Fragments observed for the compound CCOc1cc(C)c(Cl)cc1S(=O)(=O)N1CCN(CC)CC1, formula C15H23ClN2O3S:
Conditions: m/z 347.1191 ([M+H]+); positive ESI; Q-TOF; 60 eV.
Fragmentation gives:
mass Height
70.065 10
71.073 4
72.081 100
77.039 4
84.068 3
84.081 4
97.010 2
99.092 27
112.008 3
113.015 2
113.108 3
160.982 4
CCS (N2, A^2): 179.2
